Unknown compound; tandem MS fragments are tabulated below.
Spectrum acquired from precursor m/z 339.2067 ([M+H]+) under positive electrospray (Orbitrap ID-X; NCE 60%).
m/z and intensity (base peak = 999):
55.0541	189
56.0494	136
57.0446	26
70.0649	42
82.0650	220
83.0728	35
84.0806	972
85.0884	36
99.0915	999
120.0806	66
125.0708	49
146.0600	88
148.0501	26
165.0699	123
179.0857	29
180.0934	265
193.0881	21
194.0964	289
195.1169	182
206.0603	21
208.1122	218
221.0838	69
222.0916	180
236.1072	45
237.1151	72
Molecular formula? C21H26N2O2. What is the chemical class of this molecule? Benzenoids > Benzene and substituted derivatives > Diphenylmethanes. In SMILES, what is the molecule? c1ccc(C(O)(C(=O)NN2CCCCC2)c2cccc(C)c2)cc1C.
